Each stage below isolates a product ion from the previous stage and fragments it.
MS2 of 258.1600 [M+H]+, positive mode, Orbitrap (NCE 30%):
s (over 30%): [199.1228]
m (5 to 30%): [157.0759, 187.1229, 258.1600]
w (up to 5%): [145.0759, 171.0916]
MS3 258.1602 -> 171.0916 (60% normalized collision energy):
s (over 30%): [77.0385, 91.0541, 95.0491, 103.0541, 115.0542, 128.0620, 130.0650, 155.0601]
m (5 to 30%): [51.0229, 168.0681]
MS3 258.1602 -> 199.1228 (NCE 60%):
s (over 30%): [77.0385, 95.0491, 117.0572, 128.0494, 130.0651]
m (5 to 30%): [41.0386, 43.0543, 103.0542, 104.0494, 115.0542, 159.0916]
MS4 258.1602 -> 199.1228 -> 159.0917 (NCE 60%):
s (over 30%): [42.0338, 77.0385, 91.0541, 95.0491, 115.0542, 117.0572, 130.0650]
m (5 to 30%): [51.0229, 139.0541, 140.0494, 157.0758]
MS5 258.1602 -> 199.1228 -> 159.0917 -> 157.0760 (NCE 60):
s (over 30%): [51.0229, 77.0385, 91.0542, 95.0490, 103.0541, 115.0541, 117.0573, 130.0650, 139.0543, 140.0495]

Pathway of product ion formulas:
C15H20N3O+ -(C4H9NO)-> C11H11N2+
C15H20N3O+ -(C2H5NO)-> C13H15N2+ -(C3H4)-> C10H11N2+ -(H2)-> C10H9N2+
Top-ranked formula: C15H19N3O. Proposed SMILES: c1ccccc1-n1cc(CNC(C)=O)c(C(C)C)n1.
